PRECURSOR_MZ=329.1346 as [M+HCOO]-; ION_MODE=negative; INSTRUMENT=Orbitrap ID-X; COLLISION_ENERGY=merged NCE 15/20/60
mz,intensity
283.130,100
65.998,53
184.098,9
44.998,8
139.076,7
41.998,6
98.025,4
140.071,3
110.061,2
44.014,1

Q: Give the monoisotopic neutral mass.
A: 284.1372
Q: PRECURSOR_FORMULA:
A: C14H21N2O7-
Q: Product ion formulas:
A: 283.130 C13H19N2O5-, 184.098 C9H14NO3-, 139.076 C8H11O2-, 65.998 C3NO-, 41.998 CNO-
Q: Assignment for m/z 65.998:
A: C3NO-
Q: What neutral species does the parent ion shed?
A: CH2O2 (formic acid from the adduct) to 283.130
Q: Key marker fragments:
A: 41.998 = cyanate
Q: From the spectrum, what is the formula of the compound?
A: C13H20N2O5
Q: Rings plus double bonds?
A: 5
Q: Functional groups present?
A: amide; alcohol; methoxy
Q: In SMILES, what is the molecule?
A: COc1cc(C(=O)NC(CCO)C2CCOCC2)on1
